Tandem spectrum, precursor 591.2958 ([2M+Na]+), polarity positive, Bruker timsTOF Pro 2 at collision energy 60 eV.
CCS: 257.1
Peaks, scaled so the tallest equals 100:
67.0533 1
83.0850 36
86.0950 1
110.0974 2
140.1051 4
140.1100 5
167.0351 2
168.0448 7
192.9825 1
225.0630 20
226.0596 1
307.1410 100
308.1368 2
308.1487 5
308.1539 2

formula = C17H20N2O2
groups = amide; benzene ring
smiles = CC(N(C)C(=O)c1cc(-c2ccccc2)on1)C1(C)CC1
